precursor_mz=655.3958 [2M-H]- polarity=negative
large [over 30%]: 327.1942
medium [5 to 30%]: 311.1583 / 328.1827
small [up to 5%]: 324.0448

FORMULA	C17H24N6O
FRAGMENTS	327.1942 C17H23N6O-
INSTRUMENT	Bruker timsTOF Pro 2
COLLISION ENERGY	20 eV
CCS	250.0
